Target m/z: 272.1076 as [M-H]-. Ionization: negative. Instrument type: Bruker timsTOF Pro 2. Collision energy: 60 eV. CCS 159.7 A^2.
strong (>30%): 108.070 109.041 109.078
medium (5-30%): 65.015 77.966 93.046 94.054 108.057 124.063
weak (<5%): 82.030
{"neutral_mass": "273.1147", "precursor_ion": "C11H18N3O3S-", "fragments": "109.078 C6H9N2-; 108.070 C6H8N2-; 94.054 C5H6N2-; 93.046 C5H5N2-; 77.966 NO2S-", "formula": "C11H19N3O3S", "rdbe": "4", "groups": "alcohol, sulfonamide, imidazole", "smiles": "CC(C)c1nc(S(=O)(=O)NCC(O)C2CC2)c[nH]1"}
